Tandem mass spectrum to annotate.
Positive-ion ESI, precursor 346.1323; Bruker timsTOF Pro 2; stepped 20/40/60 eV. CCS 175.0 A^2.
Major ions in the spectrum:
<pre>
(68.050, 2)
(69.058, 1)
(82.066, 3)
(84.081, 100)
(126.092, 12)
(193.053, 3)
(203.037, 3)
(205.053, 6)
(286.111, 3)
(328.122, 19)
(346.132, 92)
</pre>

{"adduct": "[M+H]+", "formula": "C18H20ClN3O2", "smiles": "c1cc(NC(=O)C2(C)CCN(C(C)=O)C2)c2ncc(C)c(Cl)c2c1", "name": "1-acetyl-N-(4-chloro-3-methylquinolin-8-yl)-3-methylpyrrolidine-3-carboxamide"}
